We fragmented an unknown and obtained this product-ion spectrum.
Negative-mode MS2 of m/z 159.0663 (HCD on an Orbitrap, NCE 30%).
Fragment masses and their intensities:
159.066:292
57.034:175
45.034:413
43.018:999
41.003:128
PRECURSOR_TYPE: [M-H]-. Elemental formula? C7H12O4. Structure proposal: CCOC1(C(=O)O)CCOC1.
